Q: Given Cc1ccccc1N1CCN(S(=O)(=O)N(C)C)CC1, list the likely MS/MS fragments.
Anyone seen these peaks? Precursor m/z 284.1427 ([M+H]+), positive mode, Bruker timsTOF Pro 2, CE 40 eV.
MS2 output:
strong, above 30% of base peak:
134.097 [C9H12N+]
medium, 5-30%:
132.081 [C9H10N+] 175.124 [C11H15N2+]
weak, below 5%:
118.065 [C8H8N+] 119.072 [C8H9N+] 146.097 [C10H12N+]
